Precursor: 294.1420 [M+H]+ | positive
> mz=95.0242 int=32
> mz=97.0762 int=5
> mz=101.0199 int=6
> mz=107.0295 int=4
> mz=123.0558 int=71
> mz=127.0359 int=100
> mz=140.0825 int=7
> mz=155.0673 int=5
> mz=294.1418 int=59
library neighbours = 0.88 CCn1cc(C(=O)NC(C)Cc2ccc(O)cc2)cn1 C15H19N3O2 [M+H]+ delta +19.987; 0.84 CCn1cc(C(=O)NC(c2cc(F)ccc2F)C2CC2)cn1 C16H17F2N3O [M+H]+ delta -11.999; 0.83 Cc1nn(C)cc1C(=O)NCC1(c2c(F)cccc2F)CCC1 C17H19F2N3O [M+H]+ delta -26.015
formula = C15H17F2N3O
groups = amide; benzene ring; pyrazole; aryl fluoride
smiles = CCn1cc(C(=O)NCC(C)c2ccc(F)c(F)c2)cn1
instrument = Bruker timsTOF Pro 2
collision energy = 20/40/60 eV combined
ccs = 167.9
